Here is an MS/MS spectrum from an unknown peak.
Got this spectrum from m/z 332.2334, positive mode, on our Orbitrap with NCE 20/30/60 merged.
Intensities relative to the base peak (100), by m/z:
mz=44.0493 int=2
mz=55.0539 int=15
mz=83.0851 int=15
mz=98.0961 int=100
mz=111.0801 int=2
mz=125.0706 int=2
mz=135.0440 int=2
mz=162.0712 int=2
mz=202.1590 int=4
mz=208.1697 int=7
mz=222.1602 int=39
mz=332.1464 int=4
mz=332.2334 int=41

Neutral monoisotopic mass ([M+H]+): 332.2334 - 1.0073 = 331.2261 Da
There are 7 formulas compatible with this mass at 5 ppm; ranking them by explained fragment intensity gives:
C19H29N3O2 +0.4 ppm, 37%
C14H30ClN7 +3.0 ppm, 29%
C9H27F2N9O2 +1.6 ppm, 26%
Result: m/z 208.1697 explained (C13H22NO+, C19H29N3O2); not explained (C14H30ClN7).
Most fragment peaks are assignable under C19H29N3O2, so it is kept (+0.4 ppm, RDBE 7).
My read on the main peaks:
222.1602 C12H20N3O+, loss of C7H10O
208.1697 C13H22NO+, loss of C6H8N2O
98.0961 C6H12N+, loss of C13H18N2O2
83.0851 C6H11+, loss of C13H19N3O2
55.0539 C4H7+, loss of C15H23N3O2
Fragmentation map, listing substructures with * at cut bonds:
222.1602 *N1CCC(Cn2cnc(C)c(C)c2=O)CC1
208.1697 *CC1CCN(C(=O)CC2CCCC2)CC1
98.0961 *CC1CCN(*)CC1
83.0851 *CC1CCCC1
The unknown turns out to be 3-{[1-(2-cyclopentylacetyl)piperidin-4-yl]methyl}-5,6-dimethyl-3,4-dihydropyrimidin-4-one; its formula is C19H29N3O2 and its SMILES is C1CN(C(=O)CC2CCCC2)CCC1Cn1cnc(C)c(C)c1=O.
